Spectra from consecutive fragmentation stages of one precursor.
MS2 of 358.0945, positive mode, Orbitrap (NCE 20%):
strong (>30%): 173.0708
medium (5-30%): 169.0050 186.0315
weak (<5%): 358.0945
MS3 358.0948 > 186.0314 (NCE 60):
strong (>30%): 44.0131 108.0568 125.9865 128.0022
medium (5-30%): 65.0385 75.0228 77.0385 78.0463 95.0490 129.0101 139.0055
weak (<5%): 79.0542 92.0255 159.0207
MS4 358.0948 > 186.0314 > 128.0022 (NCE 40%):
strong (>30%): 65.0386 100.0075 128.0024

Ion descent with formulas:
C18H17ClN3O3+ -(C10H8N2O)-> C8H9ClNO2+ -(C2H4NO)-> C6H5ClO+
1. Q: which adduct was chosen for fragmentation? [M+H]+
2. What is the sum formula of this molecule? C18H16ClN3O3
3. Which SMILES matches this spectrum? COc1cc(Cl)cc(C(=O)NCCc2nnc(-c3ccccc3)o2)c1
